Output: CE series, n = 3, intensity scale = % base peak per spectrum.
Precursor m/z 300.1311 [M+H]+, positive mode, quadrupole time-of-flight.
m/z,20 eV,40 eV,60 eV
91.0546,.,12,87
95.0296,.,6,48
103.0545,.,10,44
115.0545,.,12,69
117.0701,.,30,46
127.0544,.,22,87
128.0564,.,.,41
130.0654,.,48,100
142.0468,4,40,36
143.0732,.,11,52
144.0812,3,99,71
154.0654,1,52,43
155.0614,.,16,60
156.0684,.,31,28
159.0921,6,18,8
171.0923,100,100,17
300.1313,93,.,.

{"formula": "C17H15F2N3", "smiles": "Cc1cccc(-c2[nH]ncc2CNc2ccc(F)cc2F)c1"}
